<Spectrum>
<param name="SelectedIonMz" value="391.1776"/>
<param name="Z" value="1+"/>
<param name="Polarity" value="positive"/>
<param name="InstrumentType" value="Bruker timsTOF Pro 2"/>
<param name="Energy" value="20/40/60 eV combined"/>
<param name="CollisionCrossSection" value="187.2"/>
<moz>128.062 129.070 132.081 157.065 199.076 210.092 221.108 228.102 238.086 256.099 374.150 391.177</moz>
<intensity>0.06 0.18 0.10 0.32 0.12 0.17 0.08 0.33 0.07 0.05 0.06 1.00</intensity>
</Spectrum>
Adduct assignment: [M+H]+
Which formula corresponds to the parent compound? C22H22N4O3
Major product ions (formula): 228.102 C14H14NO2+, 210.092 C14H12NO+, 157.065 C11H9O+
How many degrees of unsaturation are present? 14
Enter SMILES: O=C(CC1CCC(=O)NC1=O)NCc1cccc(Cn2cnc3ccccc32)c1
Structure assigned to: N-({3-[(1H-1,3-benzodiazol-1-yl)methyl]phenyl}methyl)-2-(2,6-dioxopiperidin-3-yl)acetamide
